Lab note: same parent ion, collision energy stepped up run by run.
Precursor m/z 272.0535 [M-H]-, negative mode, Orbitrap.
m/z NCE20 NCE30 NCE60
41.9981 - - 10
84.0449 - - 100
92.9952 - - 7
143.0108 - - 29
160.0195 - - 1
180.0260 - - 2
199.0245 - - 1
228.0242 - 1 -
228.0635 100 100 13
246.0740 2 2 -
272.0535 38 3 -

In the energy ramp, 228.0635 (C11H9F3NO-) starts as the base peak and 84.0449 (C4H6NO-) ends as it.
{"fragments": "228.0635 C11H9F3NO-, 143.0108 C7H2F3-, 84.0449 C4H6NO-", "formula": "C12H10F3NO3", "smiles": "O=C(O)c1cc(N2CCCC2=O)cc(C(F)(F)F)c1"}
